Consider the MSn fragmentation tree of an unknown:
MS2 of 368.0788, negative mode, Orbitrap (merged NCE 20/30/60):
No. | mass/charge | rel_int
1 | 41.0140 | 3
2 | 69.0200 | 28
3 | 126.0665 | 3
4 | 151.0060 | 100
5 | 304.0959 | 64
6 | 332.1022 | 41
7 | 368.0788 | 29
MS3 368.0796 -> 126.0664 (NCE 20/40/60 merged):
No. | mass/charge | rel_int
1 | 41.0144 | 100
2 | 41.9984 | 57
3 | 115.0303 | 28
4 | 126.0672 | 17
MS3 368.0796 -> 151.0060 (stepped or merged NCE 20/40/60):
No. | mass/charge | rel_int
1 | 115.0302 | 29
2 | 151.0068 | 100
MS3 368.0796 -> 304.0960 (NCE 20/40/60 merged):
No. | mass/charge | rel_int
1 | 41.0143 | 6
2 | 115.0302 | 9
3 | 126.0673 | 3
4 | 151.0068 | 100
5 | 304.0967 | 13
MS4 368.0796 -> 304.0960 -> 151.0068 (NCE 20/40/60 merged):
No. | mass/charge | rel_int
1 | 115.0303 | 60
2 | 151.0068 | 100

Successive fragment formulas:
C14H16Cl2N7O- -(C7H12ClN5O)-> C7H4ClN2-
Adduct: [M+Cl]-
Formula: C14H16ClN7O
Smiles: O=C(CCCn1cnnn1)NCCn1cnc2cc(Cl)ccc21
